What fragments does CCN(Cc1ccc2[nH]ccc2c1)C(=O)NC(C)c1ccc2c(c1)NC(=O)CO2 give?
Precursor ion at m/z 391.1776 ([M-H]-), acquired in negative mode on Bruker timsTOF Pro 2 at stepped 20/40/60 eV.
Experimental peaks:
391.1778 100 C22H23N4O3-
262.1202 74 C13H16N3O3-
191.0827 51 C10H11N2O2-
148.0408 36 C8H6NO2-
146.0613 22 C9H8NO-
163.0879 21 C9H11N2O-
174.0562 19 C10H8NO2-
106.0306 10 C6H4NO-
